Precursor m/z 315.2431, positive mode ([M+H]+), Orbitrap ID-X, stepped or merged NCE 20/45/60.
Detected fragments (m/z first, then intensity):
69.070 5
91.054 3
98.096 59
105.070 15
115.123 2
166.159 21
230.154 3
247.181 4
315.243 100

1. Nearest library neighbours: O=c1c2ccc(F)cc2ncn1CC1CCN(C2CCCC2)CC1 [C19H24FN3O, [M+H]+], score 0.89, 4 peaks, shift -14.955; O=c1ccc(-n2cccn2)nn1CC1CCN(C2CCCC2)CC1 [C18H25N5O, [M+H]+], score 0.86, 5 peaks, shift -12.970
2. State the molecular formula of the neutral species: C20H30N2O
3. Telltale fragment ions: 91.054 = benzyl/tropylium
4. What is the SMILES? O=C(CCc1ccccc1)NCC1CCN(C2CCCC2)CC1
